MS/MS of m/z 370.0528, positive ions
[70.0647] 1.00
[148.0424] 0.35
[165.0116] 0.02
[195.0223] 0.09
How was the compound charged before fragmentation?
[M+H]+
Neutral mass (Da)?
369.0453
Formula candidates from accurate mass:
C14H15N3O5S2 (+0.6 ppm), C16H12N5O2PS (+1.6 ppm), C17H11F4NO2S (+2.3 ppm), C14H10ClF6N3 (-3.3 ppm); 75 CHNOPSFCl formulas within 5 ppm
Molecular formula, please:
C14H15N3O5S2
Which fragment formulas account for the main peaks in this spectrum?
195.0223 C8H7N2O2S+; 148.0424 C5H10NO2S+; 70.0647 C4H8N+
Connectivity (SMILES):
CS(=O)(=O)N1CCCC1C(=O)Nc1nc2cc3c(cc2s1)OCO3
Instrument:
Orbitrap ID-X
Energy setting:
NCE 60
